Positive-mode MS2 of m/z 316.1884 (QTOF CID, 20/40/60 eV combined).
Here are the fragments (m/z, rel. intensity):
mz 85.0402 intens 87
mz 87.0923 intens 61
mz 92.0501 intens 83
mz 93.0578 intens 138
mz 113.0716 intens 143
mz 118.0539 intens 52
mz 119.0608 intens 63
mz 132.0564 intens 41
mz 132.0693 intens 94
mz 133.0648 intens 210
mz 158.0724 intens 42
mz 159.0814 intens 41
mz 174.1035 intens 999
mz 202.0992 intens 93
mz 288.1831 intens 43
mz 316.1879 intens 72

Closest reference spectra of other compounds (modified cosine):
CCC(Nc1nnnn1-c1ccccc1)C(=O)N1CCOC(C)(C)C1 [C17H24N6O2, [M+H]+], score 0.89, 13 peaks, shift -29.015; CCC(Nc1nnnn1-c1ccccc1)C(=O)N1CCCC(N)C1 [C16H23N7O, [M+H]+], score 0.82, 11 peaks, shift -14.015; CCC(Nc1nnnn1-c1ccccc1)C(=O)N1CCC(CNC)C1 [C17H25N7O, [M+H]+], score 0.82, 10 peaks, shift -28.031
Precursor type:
[M+H]+
Formulas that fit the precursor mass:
C15H21N7O (+1.2 ppm), C15H29N3S2 (+2.6 ppm), C13H26N5O2P (-4.1 ppm), C19H25NO3 (-7.4 ppm); 21 CHNOPSFCl formulas within 10 ppm
What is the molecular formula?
C15H21N7O
Anyone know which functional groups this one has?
amide, primary amine, benzene ring, pyrrolidine
Identify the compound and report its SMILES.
C1(N)CCN(C(=O)C(CC)Nc2nnnn2-c2ccccc2)C1
